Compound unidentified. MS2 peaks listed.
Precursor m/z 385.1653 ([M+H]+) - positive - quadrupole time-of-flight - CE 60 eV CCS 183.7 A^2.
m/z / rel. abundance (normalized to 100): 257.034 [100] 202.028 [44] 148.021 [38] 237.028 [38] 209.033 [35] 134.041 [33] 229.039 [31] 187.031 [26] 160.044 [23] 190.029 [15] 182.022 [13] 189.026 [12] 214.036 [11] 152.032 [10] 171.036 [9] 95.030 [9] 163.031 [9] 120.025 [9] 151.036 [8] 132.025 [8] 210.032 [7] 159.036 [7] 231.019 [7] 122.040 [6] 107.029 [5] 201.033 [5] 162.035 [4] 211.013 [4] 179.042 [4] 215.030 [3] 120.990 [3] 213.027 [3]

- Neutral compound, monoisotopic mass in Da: 384.1573
- Precursor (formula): C18H21F4N4O+
- What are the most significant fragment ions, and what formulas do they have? 257.034 C11H5F4N2O+; 237.028 C11H4F3N2O+; 229.039 C10H5F4N2+; 189.026 C10H3F2N2+; 187.031 C10H4FN2O+
- Formula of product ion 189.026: C10H3F2N2+
- Mass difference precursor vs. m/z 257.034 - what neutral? C7H16N2
- What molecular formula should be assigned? C18H20F4N4O
- Rings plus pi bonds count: 9
- Functional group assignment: amide; primary amine; benzene ring; piperidine; pyrazole; trifluoromethyl; aryl fluoride
- In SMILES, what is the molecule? CC1(CN)CCN(C(=O)c2cnn(-c3ccccc3F)c2C(F)(F)F)CC1
